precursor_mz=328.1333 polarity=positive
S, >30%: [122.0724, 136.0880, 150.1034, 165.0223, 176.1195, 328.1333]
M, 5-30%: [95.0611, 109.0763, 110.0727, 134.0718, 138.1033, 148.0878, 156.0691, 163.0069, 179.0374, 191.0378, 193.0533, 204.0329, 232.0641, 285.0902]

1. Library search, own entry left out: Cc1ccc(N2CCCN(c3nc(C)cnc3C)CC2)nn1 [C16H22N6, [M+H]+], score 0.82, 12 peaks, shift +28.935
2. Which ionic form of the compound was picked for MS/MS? [M+H]+
3. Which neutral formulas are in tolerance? C14H21N3O4S (+2.3 ppm), C12H26NO5PS (-2.8 ppm), C17H18ClN5 (+2.9 ppm), C11H19F2N3O6 (+5.6 ppm); 49 CHNOPSFCl formulas within 10 ppm
4. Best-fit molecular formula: C17H18ClN5
5. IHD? 11
6. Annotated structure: Cc1ccc(N2CCCN(c3ccc(C#N)c(Cl)c3)CC2)nn1
7. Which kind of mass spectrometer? Bruker timsTOF Pro 2
8. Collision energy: 40 eV
9. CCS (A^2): 166.8
